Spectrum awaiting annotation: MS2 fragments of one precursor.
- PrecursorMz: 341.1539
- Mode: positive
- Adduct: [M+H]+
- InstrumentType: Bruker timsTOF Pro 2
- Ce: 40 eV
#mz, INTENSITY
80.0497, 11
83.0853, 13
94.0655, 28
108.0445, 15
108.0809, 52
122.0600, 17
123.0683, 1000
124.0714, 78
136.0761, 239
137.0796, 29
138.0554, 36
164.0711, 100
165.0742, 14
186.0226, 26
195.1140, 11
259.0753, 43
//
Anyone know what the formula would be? C16H24N2O4S. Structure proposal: S(=O)(=O)(CC(=O)N(C)C1CCCCC1)Cc1ccn(C)c(=O)c1.
